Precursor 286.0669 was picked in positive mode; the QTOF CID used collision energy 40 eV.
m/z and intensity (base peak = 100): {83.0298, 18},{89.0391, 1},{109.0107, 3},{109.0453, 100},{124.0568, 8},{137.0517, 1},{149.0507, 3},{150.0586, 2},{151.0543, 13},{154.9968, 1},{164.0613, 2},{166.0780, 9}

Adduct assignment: [M+H]+
Best-fit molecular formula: C11H12FN3O3S
Enter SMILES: CCc1nc(NS(=O)(=O)c2cccc(F)c2C)no1
Common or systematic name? N-(5-ethyl-1,2,4-oxadiazol-3-yl)-3-fluoro-2-methylbenzene-1-sulfonamide
